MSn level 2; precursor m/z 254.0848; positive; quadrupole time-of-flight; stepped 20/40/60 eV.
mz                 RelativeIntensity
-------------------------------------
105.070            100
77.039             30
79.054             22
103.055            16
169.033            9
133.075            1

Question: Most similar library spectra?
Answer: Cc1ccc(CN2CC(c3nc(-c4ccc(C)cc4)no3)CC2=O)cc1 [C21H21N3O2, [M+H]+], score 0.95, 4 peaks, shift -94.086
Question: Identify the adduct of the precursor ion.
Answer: [M+H-H2O]+
Question: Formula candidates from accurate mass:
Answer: C10H11F2N5O2 (0.0 ppm), C12H17NO4S (+1.0 ppm), C11H15FN3O2P (-1.9 ppm), C12H15ClFN3O (-2.5 ppm); 25 CHNOPSFCl formulas within 10 ppm
Question: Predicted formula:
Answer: C12H17NO4S
Question: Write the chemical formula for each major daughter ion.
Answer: 169.033 C8H9O2S+, 105.070 C8H9+, 103.055 C8H7+, 77.039 C6H5+
Question: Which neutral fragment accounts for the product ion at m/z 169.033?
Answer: C4H7NO
Question: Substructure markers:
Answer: 77.039 = phenyl
Question: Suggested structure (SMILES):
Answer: Cc1ccc(C)c(S(=O)(=O)NCCCC(=O)O)c1
